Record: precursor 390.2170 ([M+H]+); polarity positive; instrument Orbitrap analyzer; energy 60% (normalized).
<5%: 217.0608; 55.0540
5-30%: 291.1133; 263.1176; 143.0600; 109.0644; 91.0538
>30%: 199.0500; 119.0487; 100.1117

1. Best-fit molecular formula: C24H27N3O2
2. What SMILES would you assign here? c12cc(C)ccc1[nH]c(C(=O)N1CCC(C)CC1)c2NC(=O)c1cccc(C)c1
